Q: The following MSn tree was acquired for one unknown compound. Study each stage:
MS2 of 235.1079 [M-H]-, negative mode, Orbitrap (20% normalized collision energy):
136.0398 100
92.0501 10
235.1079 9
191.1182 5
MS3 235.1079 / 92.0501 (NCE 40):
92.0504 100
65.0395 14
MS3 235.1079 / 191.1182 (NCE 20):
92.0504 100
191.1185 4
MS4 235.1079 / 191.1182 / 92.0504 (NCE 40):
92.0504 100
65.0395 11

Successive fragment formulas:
C12H15N2O3-, minus C6H9NO3 gives C6H6N-
C12H15N2O3-, minus CO2 gives C11H15N2O-, minus C5H9NO gives C6H6N-
{"formula": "C12H16N2O3", "smiles": "N(C(=O)Nc1cccc(C(=O)O)c1)C(C)(C)C"}
